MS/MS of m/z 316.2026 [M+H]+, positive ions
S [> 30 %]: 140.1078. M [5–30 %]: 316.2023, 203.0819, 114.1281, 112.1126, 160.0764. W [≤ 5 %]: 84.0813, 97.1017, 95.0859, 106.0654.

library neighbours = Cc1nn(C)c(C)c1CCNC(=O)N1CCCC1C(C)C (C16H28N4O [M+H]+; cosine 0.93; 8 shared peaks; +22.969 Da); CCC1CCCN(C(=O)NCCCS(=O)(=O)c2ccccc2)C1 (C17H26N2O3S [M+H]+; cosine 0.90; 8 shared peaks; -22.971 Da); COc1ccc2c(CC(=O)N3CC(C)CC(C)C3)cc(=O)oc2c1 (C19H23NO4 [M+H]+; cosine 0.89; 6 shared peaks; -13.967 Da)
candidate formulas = C11H25N9S (-0.1 ppm), C15H26FN3O3 (-1.6 ppm), C18H25N3O2 (+2.1 ppm), C13H25F4N3O (+6.2 ppm), C11H22FN9O (+6.9 ppm); 18 CHNOPSFCl formulas within 10 ppm
formula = C18H25N3O2
precursor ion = C18H26N3O2+
fragments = 203.0819 C11H11N2O2+; 160.0764 C10H10NO+; 140.1078 C8H14NO+; 114.1281 C7H16N+; 112.1126 C7H14N+
groups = lactam, urea, benzene ring, piperidine
smiles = CCC1CCCCN1C(=O)NC1CCN(c2ccccc2)C1=O
instrument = Bruker timsTOF Pro 2
collision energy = stepped 20/40/60 eV
ccs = 179.4
